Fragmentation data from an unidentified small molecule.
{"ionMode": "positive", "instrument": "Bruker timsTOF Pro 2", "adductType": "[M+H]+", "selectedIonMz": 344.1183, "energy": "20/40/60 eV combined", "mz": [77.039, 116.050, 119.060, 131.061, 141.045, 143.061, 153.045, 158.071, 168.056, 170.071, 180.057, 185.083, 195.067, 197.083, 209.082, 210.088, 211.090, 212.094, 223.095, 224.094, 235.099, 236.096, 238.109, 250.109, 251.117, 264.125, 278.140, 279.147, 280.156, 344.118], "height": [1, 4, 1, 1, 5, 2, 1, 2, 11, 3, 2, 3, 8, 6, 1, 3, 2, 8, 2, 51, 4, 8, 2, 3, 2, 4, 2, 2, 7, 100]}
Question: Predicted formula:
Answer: C16H17N5O2S
Question: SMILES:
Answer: c1cccc(-n2ncc3c(NCCC4CS(=O)(=O)C4)ncnc32)c1
